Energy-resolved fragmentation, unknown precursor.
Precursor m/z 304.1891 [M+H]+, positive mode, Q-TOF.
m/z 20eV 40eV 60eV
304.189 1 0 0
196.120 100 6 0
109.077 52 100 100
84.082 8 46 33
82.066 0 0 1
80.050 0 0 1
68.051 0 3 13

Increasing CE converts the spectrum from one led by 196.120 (C8H14N5O+) to one led by 109.077 (C6H9N2+).
FRAGMENTS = 196.120 C8H14N5O+, 109.077 C6H9N2+, 84.082 C5H10N+, 68.051 C4H6N+
FORMULA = C14H21N7O
SMILES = c1(C)[nH]nc(C)c1CN1CCCC(n2cnc(C(N)=O)n2)C1
